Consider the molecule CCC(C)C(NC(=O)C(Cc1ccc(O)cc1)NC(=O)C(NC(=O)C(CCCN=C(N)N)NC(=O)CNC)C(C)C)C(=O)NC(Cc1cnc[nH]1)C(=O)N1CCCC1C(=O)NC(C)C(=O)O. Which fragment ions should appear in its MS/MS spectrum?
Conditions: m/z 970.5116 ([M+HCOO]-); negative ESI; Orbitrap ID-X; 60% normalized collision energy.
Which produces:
strong (>30%): 88.0401 137.0718 153.0666 185.0928 282.1922
medium (5-30%): 119.0500 141.1030 172.1089
